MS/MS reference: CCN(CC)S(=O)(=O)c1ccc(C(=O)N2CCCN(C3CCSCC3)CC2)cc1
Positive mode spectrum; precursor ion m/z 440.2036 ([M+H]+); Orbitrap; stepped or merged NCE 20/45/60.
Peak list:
440.2031[1.00](C21H34N3O3S2+) 340.1682[0.05](C16H26N3O3S+) 297.1265[0.42](C14H21N2O3S+) 240.0687[0.59](C11H14NO3S+) 176.1070[0.28](C11H14NO+) 156.0839[0.09](C8H14NS+) 120.0476[0.07](C4H10NOS+) 105.0333[0.30](C7H5O+) 101.0417[0.48](C5H9S+) 92.0163[0.03](C2H6NOS+) 67.0541[0.21](C5H7+) 58.9949[0.24](C2H3S+)
